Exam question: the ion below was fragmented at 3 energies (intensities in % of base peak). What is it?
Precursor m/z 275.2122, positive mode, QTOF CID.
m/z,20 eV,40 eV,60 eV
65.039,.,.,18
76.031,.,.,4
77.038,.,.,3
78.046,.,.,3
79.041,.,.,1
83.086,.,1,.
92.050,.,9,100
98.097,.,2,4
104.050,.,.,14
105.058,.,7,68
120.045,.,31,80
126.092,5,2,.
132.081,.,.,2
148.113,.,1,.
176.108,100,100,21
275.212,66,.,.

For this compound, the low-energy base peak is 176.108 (C11H14NO+) and the high-energy base peak is 92.050 (C6H6N+).
Adduct: [M+H]+
Fragments: 176.108 C11H14NO+; 120.045 C7H6NO+; 105.058 C7H7N+; 104.050 C7H6N+; 92.050 C6H6N+; 65.039 C5H5+
Formula: C17H26N2O
Name: 4-(2-methylpiperidine-1-carbonyl)-N-(2-methylpropyl)aniline
Smiles: CC(C)CNc1ccc(C(=O)N2CCCCC2C)cc1
